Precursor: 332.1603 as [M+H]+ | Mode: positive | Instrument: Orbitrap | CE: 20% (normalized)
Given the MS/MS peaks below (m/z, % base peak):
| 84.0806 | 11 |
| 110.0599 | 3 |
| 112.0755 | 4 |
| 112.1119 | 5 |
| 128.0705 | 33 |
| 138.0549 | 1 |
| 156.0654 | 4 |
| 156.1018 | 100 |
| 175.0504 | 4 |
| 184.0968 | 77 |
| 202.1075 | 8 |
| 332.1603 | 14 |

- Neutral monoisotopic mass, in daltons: 331.1532
- Which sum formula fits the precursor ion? C17H22N3O4+
- m/z 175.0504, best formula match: C9H7N2O2+
- Determine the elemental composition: C17H21N3O4
- Index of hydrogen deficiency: 9
- Substructure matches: ester; methoxy; aniline nitrogen; benzene ring; piperidine
- Elucidated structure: CCOC(=O)C1CCN(c2nc(-c3ccc(OC)cc3)no2)CC1
- What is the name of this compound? ethyl 1-[3-(4-methoxyphenyl)-1,2,4-oxadiazol-5-yl]piperidine-4-carboxylate
